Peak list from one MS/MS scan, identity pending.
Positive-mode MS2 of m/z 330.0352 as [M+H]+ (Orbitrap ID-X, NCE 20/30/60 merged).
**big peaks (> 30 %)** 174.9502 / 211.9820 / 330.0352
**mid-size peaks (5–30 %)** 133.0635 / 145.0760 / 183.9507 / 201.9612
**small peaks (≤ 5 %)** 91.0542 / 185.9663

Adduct [M+H]+ -> M = 330.0352 - 1.0073 = 329.0279 Da
Elemental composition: C14H12BrN5, +1.0 ppm, RDBE 11.
Main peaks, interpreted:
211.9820 C7H7BrN3+, loss of C7H6N2
185.9663 C5H5BrN3+, loss of C9H8N2
183.9507 C5H3BrN3+, loss of C9H10N2
145.0760 C9H9N2+, loss of C5H4BrN3
133.0635 C7H7N3+, loss of C7H6BrN2
Fragment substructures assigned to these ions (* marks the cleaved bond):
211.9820 *C1CN(c2ncc(Br)cn2)C1
133.0635 *c1cnc(N2CC(*)C2)nc1
All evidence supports C14H12BrN5 with the connectivity C1(n2cnc3ccccc32)CN(c2ncc(Br)cn2)C1.
Exact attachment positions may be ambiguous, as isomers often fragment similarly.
